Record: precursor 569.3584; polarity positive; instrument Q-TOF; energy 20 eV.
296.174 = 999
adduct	[2M+Na]+
formula	C16H23N3O
precursor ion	C32H46N6NaO2+
fragments	296.174 C16H23N3NaO+
rdbe	7
